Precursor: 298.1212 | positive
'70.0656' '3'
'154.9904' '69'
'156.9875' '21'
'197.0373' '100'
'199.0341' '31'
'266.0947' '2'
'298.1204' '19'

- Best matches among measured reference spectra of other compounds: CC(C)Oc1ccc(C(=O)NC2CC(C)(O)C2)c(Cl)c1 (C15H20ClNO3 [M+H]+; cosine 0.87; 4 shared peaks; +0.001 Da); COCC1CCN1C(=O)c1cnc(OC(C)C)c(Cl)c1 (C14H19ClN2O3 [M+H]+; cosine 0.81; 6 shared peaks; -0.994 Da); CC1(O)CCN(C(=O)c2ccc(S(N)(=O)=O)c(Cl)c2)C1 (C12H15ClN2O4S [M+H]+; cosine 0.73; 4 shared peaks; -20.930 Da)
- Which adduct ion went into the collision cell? [M+H]+
- Neutral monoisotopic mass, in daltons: 297.1132
- Best-fit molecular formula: C15H20ClNO3
- If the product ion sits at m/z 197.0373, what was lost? C5H11NO
- Structure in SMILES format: c1(C(=O)N2CCC2COC)ccc(OC(C)C)cc1Cl
- MS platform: Bruker timsTOF Pro 2
- Collision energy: 20 eV
- CCS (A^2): 169.5
